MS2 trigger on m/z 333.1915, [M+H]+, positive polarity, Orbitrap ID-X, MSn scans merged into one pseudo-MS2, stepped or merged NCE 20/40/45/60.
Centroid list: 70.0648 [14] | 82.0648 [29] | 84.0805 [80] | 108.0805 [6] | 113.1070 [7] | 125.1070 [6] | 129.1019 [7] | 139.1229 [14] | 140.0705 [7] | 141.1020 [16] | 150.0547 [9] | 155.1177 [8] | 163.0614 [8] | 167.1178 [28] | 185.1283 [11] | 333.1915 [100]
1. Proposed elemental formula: C17H24N4O3
2. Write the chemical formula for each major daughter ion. 167.1178 C9H15N2O+; 155.1177 C8H15N2O+; 150.0547 C8H8NO2+; 141.1020 C7H13N2O+; 139.1229 C8H15N2+; 84.0805 C5H10N+; 82.0648 C5H8N+; 70.0648 C4H8N+
3. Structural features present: amide; lactam; methoxy; tertiary amine; pyridine
4. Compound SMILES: COc1cncc(C(=O)NC2CN(C3CCCN(C)C3=O)C2)c1C
